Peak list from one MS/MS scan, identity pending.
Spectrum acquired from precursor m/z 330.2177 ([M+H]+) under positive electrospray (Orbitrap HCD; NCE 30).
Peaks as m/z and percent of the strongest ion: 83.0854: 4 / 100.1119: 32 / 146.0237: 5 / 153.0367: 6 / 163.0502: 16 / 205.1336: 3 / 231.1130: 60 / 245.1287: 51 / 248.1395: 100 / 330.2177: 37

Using [M+H]+, the arithmetic 330.2177 - 1.0073 gives 329.2104 Da for M.
The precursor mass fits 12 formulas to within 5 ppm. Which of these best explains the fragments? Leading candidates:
C10H29FN7O2P 0.0 ppm, 90%
C19H27N3O2 +0.3 ppm, 98%
C9H25F2N9O2 +1.5 ppm, 90%
Fragment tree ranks C19H27N3O2 first (+0.3 ppm, RDBE 8).
Diagnostic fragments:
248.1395 C13H18N3O2+, loss of C6H10
245.1287 C14H17N2O2+, loss of piperidine (C5H11N)
231.1130 C13H15N2O2+, loss of C6H13N
163.0502 C8H7N2O2+, loss of C11H21N
146.0237 C8H4NO2+, loss of C11H24N2
100.1119 C6H14N+, loss of C13H14N2O2
83.0854 C6H11+, loss of C13H17N3O2
Cleaved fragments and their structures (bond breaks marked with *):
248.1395 *NC(=O)Nc1cccc(C(=O)N2CCCCC2)c1
245.1287 *C(=O)c1cccc(NC(=O)NC2CCCCC2)c1
231.1130 *C(=O)Nc1cccc(C(=O)N2CCCCC2)c1
163.0502 *NC(=O)Nc1cccc(C(*)=O)c1
Spectrum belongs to N-cyclohexyl-N'-[3-(1-piperidinylcarbonyl)phenyl]urea (C19H27N3O2); structure given as O=C(Nc1cccc(C(=O)N2CCCCC2)c1)NC1CCCCC1.
